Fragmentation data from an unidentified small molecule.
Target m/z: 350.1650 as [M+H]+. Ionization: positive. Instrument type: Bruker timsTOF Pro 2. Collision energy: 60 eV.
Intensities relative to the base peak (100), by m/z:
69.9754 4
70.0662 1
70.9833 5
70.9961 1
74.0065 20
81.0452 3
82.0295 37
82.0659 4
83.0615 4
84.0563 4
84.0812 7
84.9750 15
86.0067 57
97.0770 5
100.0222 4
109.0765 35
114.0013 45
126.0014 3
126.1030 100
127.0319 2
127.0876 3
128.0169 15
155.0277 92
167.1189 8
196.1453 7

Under [M+H]+, neutral M equals 350.1650 - 1.0073 = 349.1577 Da.
Candidate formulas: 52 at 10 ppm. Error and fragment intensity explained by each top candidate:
C16H23N5O2S +1.4 ppm, 100%
C13H24FN5O3S -1.9 ppm, 100%
C14H28N3O3PS -3.4 ppm, 100%
C15H28ClN3O2S -3.9 ppm, 100%
Candidate C16H23N5O2S preferred (+1.4 ppm, RDBE 8); candidates such as C13H24FN5O3S achieve the same coverage only with more heteroatom kinds.
Fragments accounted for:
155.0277 C6H7N2OS+, loss of C10H17N3O
128.0169 C5H6NOS+, loss of C11H18N4O
126.1030 C6H12N3+, loss of C10H12N2O2S
109.0765 C6H9N2+, loss of C10H15N3O2S
82.0295 C4H4NO+, loss of C12H20N4OS
Annotation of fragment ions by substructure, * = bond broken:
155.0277 *C(=O)c1c(C)nsc1NC
128.0169 *C(=O)c1c(C)nsc1*
Formula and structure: C16H23N5O2S; CNc1snc(C)c1C(=O)N1CCCC(c2noc(C(C)C)n2)C1
